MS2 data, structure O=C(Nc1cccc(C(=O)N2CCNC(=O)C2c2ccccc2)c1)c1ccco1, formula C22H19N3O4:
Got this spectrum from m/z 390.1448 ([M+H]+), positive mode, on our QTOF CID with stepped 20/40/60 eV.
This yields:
HIGH, >30%	214.051, 257.093, 362.150, 390.145
MID, 5-30%	95.013, 130.066, 158.061, 186.056, 213.067, 319.108
LOW, <5%	347.104
